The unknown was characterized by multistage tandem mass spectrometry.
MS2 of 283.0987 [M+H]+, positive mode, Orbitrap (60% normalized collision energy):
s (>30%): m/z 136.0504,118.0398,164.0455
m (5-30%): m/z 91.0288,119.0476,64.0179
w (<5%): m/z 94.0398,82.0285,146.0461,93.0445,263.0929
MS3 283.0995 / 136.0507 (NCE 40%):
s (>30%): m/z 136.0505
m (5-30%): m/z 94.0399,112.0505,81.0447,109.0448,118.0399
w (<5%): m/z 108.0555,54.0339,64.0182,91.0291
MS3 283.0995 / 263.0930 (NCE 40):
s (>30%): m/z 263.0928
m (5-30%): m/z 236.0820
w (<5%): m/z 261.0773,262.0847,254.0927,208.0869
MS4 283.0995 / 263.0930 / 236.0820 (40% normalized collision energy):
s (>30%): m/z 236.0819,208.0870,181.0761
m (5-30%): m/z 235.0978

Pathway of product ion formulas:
C15H12FN4O+, minus FH gives C15H11N4O+, minus CHN gives C14H10N3O+
{"formula": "C15H11FN4O", "smiles": "O=C(c1ccnc2nc[nH]c12)N1CCc2ccc(F)cc21"}
